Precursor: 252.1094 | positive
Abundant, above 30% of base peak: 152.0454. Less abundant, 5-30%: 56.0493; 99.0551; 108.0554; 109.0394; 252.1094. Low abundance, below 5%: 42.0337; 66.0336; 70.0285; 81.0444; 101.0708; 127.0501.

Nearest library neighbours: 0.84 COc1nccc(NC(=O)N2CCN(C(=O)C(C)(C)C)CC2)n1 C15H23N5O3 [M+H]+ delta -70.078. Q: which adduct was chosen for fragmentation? [M+H]+. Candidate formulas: C10H13N5O3 (+1.1 ppm), C8H15F2N5S (+2.0 ppm), C10H21NO2S2 (+3.0 ppm), C7H14FN5O4 (-3.4 ppm). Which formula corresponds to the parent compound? C10H13N5O3. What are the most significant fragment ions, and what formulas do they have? 152.0454 C6H6N3O2+, 108.0554 C5H6N3+, 99.0551 C4H7N2O+. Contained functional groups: lactam, methoxy, urea, piperazine, pyrimidine. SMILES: COc1nccc(NC(=O)N2CCNC(=O)C2)n1. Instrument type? Orbitrap ID-X. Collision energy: merged NCE 20/30/60.
